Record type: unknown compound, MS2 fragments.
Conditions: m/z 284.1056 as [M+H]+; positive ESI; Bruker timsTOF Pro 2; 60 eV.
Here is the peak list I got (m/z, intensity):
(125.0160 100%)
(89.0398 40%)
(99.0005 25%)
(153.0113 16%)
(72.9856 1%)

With [M+H]+ as the ion type, we get M = 284.1056 - 1.0073 = 283.0983.
Mass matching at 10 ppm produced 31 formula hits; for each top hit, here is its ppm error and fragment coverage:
C10H19FNO5P -0.6 ppm, 100%
C12H17N3O3S -2.6 ppm, 100%
C14H18ClNO3 +2.8 ppm, 100%
C13H18NO4P +3.5 ppm, 100%
C8H13N9OS +6.9 ppm, 100%
Explained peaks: C14H18ClNO3 ties C12H17N3O3S. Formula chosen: C14H18ClNO3 (+2.8 ppm, RDBE 6).
Working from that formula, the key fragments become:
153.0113 C8H6ClO+, loss of C6H13NO2
125.0160 C7H6Cl+, loss of C7H13NO3; chlorobenzyl
89.0398 C7H5+, loss of C7H14ClNO3
Candidate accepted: Cc1cccc(C(=O)NC(CC(C)C)C(=O)O)c1Cl, C14H18ClNO3.
Remember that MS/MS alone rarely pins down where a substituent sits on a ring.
